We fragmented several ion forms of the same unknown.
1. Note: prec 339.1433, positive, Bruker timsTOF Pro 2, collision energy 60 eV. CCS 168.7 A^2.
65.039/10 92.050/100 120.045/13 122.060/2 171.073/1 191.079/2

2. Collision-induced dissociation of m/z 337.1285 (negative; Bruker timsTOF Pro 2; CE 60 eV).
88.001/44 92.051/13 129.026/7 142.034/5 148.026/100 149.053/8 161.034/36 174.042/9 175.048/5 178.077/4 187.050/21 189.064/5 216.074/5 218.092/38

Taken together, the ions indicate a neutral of 338.1360 from 339.1433 as [M+H]+; 338.1358 from 337.1285 as [M-H]-.
{"formula": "C16H17F3N4O", "fragments": "from the [M+H]+ precursor, 120.045 C7H6NO+, 92.050 C6H6N+, 65.039 C5H5+", "smiles": "Cc1ncccc1C(=O)N1CCCC(c2ncc(C(F)(F)F)[nH]2)C1"}
